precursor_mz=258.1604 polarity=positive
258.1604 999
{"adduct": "[M+H]+", "neutral_mass": "257.1528", "formula": "C15H19N3O", "instrument": "Orbitrap ID-X", "collision_energy": "NCE 20%"}
